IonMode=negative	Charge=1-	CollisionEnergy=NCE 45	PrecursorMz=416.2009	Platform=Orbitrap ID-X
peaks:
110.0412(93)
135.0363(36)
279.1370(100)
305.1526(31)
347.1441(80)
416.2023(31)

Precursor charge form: [M-H]-. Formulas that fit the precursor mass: C23H24FN7 (+1.1 ppm), C13H33FN7O3PS (-1.3 ppm), C17H31F4N3O2S (+2.1 ppm), C24H32ClNO3 (+2.6 ppm), C19H38ClF2NS2 (-4.9 ppm); 50 CHNOPSFCl formulas within 5 ppm. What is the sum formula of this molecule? C23H24FN7. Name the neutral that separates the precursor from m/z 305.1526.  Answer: C6H6FN. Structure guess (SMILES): Cn1ncc2c(NCc3ccccc3)nc(N3CCN(c4ccc(F)cc4)CC3)nc21.
